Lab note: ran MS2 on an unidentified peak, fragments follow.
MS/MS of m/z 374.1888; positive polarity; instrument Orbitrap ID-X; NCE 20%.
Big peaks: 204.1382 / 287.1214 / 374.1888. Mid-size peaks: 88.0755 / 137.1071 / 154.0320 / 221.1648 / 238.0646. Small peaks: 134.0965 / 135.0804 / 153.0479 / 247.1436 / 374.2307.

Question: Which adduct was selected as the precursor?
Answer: [M+H]+
Question: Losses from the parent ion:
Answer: C4H9NO (morpholine) to 287.1214
Question: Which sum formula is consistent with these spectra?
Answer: C20H27N3O2S
Question: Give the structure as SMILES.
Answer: CCc1csc(CC(=O)NC(CN2CCOCC2)c2ccc(C)cc2)n1
